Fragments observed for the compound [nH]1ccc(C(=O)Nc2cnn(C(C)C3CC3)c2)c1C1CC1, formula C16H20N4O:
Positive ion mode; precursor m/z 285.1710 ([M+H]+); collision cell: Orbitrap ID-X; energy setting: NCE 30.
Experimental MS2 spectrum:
41.038 / 5%, 69.070 / 46%, 106.065 / 10%, 108.080 / 22%, 134.060 / 100%, 217.109 / 40%, 285.172 / 2%
